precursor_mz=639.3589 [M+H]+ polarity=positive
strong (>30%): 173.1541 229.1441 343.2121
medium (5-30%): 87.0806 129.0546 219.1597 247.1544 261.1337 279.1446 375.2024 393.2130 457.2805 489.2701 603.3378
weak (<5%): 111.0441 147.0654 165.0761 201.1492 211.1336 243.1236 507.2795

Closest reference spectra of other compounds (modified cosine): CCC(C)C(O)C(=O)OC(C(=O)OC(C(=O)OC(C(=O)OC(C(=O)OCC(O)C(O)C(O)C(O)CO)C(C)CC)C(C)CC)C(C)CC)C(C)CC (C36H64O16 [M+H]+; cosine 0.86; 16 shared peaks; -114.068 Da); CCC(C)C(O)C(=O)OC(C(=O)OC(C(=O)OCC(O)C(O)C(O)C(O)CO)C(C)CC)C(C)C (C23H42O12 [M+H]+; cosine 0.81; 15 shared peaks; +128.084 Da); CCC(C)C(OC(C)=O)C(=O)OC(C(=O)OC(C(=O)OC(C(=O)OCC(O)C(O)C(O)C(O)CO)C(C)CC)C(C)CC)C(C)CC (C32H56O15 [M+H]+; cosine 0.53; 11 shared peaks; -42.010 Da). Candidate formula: C30H54O14. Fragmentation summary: 603.3378 C30H51O12+; 489.2701 C24H41O10+; 393.2130 C18H33O9+; 375.2024 C18H31O8+; 343.2121 C18H31O6+; 247.1544 C12H23O5+; 229.1441 C12H21O4+; 173.1541 C10H21O2+. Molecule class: Depsipeptides. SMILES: CCC(C)C(O)C(=O)OC(C(=O)OC(C(=O)OC(C(=O)OCC(O)C(O)C(O)C(O)CO)C(C)CC)C(C)CC)C(C)CC. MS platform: Orbitrap ID-X. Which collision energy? NCE 15.
